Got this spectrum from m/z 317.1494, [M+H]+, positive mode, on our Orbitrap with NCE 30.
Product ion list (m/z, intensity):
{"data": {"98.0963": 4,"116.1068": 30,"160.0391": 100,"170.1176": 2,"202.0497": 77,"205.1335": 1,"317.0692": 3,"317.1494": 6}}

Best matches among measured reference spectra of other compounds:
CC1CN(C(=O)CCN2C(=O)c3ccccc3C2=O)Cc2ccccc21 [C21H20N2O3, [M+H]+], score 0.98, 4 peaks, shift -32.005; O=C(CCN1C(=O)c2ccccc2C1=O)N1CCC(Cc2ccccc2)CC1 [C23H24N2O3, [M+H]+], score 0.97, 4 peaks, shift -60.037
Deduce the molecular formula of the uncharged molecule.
C17H20N2O4
Main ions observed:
202.0497 C11H8NO3+, 160.0391 C9H6NO2+, 116.1068 C6H14NO+
Which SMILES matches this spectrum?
CC1CN(C(=O)CCN2C(=O)c3ccccc3C2=O)CC(C)O1
